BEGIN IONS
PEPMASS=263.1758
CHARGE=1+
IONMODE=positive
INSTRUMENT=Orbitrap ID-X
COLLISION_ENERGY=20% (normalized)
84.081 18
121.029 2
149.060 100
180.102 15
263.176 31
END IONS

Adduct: [M+H]+. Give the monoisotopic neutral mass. 262.1681. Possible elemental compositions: C8H22N8S (-1.1 ppm), C15H22N2O2 (+1.5 ppm), C12H23FN2O3 (-2.9 ppm), C10H23ClN6 (+4.8 ppm); 5 CHNOPSFCl formulas within 5 ppm. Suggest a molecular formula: C15H22N2O2. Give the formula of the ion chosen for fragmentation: C15H23N2O2+. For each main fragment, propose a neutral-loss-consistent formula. 180.102 C10H14NO2+, 149.060 C9H9O2+, 84.081 C5H10N+. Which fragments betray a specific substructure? 84.081 = tetrahydropyridinium (piperidine type). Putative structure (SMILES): C1(N(C)C(=O)c2ccc(OCC)cc2)CCNCC1.
